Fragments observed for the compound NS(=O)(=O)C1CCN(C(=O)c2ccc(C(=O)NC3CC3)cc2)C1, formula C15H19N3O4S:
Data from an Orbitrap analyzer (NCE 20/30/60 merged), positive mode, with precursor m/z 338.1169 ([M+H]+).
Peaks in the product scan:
104.0254 [30]; 115.0539 [10]; 132.0204 [9]; 136.0152 [7]
160.0755 [15]; 188.0706 [100]; 281.0593 [12]; 338.1171 [7]
